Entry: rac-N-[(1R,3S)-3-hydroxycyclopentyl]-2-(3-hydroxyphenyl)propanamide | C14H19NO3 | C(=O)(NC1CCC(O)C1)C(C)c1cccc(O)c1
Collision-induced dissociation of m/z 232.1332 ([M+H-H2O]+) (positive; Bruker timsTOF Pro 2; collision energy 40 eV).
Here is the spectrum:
intense, > 30 %: [121.065]
moderate, 5–30 %: [67.055 / 77.039 / 91.054 / 93.070 / 103.054]
faint, ≤ 5 %: [84.081]
